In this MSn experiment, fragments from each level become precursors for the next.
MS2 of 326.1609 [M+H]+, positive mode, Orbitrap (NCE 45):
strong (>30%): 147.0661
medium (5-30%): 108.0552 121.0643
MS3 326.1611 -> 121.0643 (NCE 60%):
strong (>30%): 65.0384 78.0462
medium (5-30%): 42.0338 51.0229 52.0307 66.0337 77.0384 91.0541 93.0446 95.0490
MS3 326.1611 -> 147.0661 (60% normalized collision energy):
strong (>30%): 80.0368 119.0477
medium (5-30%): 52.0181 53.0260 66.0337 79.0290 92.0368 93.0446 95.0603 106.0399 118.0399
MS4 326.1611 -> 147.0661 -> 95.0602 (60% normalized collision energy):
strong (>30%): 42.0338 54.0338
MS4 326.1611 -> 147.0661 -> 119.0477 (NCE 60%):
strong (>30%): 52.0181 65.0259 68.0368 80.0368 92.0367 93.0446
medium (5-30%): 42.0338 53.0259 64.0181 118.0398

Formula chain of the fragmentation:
C17H20N5O2+ -(C9H11N5O)-> C8H9O+
C17H20N5O2+ -(C10H13NO2)-> C7H7N4+ -(C2N2)-> C5H7N2+
C17H20N5O2+ -(C10H13NO2)-> C7H7N4+ -(CH2N)-> C6H5N3+
Chemical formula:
C17H19N5O2
Write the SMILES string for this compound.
COc1cccc(CNC(=O)CCNc2cnc3cnccn23)c1
Compound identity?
3-({IMIDAZO[1,2-A]PYRAZIN-3-YL}AMINO)-N-[(3-METHOXYPHENYL)METHYL]PROPANAMIDE
